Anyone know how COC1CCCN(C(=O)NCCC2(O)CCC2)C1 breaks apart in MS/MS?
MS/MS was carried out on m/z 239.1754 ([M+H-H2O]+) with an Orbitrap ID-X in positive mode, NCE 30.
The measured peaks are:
Product m/z:
70.0648; 81.0695; 82.0648; 84.0804; 116.1067; 142.0860; 171.1127; 239.1758
Height:
5; 3; 4; 46; 35; 100; 10; 20
